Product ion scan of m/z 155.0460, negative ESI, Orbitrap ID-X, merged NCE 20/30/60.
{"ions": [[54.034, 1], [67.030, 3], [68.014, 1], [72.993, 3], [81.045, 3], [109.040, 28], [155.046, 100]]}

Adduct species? [M-H]-. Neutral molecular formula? C6H8N2O3. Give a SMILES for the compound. Cn1cncc1C(O)C(=O)O.
